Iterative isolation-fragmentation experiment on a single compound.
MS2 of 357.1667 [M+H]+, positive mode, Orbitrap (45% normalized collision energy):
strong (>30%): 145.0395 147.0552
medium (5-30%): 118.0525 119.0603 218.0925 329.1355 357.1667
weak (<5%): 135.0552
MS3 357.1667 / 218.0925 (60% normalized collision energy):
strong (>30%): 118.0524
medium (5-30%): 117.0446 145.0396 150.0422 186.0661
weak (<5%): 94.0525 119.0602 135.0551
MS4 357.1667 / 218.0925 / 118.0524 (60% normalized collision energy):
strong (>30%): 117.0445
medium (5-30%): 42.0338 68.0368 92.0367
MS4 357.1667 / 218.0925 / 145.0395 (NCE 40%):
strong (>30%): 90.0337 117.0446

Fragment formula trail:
C17H21N6O3+, minus C6H9N3O gives C11H12N3O2+, minus C4H6NO2 gives C7H6N2+
C17H21N6O3+, minus C6H9N3O gives C11H12N3O2+, minus C3H7NO gives C8H5N2O+
FORMULA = C17H20N6O3
SMILES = CCn1c(C2CC(OC)CN2C(=O)c2ccc3nccn3c2)n[nH]c1=O
